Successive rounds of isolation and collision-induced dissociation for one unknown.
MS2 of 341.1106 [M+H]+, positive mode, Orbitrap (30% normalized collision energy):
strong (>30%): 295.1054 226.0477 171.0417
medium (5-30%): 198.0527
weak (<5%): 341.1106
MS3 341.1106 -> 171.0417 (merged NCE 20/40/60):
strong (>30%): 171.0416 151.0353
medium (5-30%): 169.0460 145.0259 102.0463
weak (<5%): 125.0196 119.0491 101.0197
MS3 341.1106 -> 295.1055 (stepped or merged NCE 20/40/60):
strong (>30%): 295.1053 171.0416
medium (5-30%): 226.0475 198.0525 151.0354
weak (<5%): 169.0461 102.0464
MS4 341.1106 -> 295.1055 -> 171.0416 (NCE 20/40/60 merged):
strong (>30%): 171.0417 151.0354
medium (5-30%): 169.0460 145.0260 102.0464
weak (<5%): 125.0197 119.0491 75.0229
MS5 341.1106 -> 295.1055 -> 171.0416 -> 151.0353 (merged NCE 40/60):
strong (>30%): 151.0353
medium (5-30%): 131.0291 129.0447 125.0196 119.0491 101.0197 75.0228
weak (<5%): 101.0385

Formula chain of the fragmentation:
C16H16F3N2O3+ -(CH2O2)-> C15H14F3N2O+
1. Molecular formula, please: C16H15F3N2O3
2. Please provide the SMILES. O=C(O)C1CCCN1Cc1coc(-c2ccccc2C(F)(F)F)n1
